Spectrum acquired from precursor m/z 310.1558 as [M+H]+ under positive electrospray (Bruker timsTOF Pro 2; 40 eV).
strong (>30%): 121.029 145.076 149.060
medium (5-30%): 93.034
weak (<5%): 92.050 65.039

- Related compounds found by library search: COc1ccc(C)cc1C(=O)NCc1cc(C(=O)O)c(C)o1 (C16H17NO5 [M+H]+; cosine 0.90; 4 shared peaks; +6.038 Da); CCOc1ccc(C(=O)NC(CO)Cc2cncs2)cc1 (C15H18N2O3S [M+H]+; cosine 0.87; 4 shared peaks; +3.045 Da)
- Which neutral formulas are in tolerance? C18H19N3O2 (+2.6 ppm), C10H20F5N3O2 (+3.1 ppm), C8H17F2N9O2 (+3.9 ppm), C13H20ClN7 (+5.3 ppm), C11H16FN9O (+7.6 ppm); 26 CHNOPSFCl formulas within 10 ppm
- What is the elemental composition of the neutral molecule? C18H19N3O2
- Which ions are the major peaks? 149.060 C9H9O2+; 145.076 C9H9N2+; 121.029 C7H5O2+; 93.034 C6H5O+; 92.050 C6H6N+
- Which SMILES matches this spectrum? C(=O)(NCCc1nc2ccccc2[nH]1)c1ccc(OCC)cc1
